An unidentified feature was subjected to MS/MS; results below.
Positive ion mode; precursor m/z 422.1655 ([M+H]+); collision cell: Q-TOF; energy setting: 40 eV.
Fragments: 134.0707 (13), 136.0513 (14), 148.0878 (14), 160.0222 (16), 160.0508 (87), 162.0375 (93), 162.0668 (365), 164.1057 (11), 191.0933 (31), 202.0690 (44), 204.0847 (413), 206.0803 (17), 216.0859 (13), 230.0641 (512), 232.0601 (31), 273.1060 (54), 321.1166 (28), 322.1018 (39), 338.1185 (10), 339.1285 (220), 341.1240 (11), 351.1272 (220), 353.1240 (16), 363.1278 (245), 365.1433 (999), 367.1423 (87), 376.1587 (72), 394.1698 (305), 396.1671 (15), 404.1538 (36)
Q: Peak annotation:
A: 394.1698 C21H24N5OS+, 365.1433 C20H21N4OS+, 363.1278 C20H19N4OS+, 351.1272 C19H19N4OS+, 339.1285 C18H19N4OS+, 230.0641 C13H12NOS+, 204.0847 C12H14NS+, 162.0668 C8H8N3O+
Q: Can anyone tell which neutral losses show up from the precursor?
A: CO (carbon monoxide) to 394.1698
Q: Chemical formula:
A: C22H23N5O2S
Q: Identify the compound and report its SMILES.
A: C(C)(C)c1ccc(-c2nc(C(=O)Nc3ccc(N4CCNC(=O)C4)nc3)cs2)cc1
